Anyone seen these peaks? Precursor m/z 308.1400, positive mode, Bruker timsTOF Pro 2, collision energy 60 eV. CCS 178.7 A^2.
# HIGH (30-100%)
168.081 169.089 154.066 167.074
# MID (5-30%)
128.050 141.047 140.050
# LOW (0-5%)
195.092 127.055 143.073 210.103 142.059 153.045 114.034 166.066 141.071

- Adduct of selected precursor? [M+H]+
- What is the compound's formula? C18H17N3O2
- Identify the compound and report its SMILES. c1ccc2c(-c3nc(C4CCOC4)no3)cc(C3CC3)nc2c1
- Identity: 2-cyclopropyl-4-[3-(oxolan-3-yl)-1,2,4-oxadiazol-5-yl]quinoline
